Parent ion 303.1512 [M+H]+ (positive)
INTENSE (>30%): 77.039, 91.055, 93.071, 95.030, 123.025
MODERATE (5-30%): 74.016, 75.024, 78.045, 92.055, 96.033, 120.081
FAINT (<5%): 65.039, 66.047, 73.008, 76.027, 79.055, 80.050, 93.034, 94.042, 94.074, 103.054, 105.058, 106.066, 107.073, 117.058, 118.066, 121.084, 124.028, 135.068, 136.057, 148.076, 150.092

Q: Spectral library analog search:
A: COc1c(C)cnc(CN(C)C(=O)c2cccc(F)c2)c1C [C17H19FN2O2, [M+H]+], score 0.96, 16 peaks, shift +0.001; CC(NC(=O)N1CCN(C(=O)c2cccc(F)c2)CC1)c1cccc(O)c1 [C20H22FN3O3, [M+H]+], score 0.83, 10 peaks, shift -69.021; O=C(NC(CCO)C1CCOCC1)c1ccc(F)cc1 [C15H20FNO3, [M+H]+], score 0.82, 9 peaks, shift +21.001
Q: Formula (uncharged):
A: C17H19FN2O2
Q: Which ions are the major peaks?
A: 123.025 C7H4FO+, 106.066 C7H8N+, 95.030 C6H4F+
Q: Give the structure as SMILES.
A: c1nc(CN(C)C(=O)c2ccccc2F)c(C)c(OC)c1C
Q: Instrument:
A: Bruker timsTOF Pro 2
Q: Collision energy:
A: 60 eV
Q: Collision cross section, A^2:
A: 169.7
